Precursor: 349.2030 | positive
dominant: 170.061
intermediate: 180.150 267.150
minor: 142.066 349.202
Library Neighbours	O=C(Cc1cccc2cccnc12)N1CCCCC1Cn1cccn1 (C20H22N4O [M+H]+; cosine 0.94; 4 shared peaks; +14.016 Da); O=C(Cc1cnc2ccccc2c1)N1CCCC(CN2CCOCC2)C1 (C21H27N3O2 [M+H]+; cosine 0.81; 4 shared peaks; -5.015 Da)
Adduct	[M+H]+
Neutral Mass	348.1950
Formula	C21H24N4O
Fragments	267.150 C17H19N2O+; 180.150 C10H18N3+; 170.061 C11H8NO+; 142.066 C10H8N+
Smiles	Cc1cnn(CC2CCCCN2C(=O)Cc2cccc3cccnc23)c1
Name	1-{2-[(4-methyl-1H-pyrazol-1-yl)methyl]piperidin-1-yl}-2-(quinolin-8-yl)ethan-1-one
Instrument	Bruker timsTOF Pro 2
Collision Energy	20 eV
Ccs	180.0
